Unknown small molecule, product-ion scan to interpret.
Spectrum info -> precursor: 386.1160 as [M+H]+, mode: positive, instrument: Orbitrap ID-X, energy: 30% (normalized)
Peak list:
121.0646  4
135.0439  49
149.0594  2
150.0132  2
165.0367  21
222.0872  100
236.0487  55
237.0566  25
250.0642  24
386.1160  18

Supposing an [M+H]+ ion, M works out to 386.1160 - 1.0073 = 385.1087 Da.
How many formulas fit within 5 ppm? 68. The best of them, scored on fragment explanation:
C14H20ClN7O2S -0.1 ppm, 100%
C15H23F3NO3PS -0.3 ppm, 100%
C13H20N7O3PS +0.3 ppm, 100%
C12H16FN9O3S +1.7 ppm, 100%
C19H19N3O4S -2.3 ppm, 100%
Result: C19H19N3O4S (-2.3 ppm, RDBE 12). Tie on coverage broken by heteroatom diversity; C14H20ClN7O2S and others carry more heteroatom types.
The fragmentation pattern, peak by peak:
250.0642 C11H12N3O2S+, loss of C8H8O2
236.0487 C10H10N3O2S+, loss of C9H10O2
165.0367 C9H9OS+, loss of C10H11N3O3
135.0439 C8H7O2+, loss of C11H13N3O2S; methylenedioxybenzyl or methoxybenzoyl
121.0646 C8H9O+, loss of C11H11N3O3S
These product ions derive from COc1ccc(C(=O)CSc2c(C)cnc3c2c(=O)n(C)c(=O)n3C)cc1, molecular formula C19H19N3O4S.
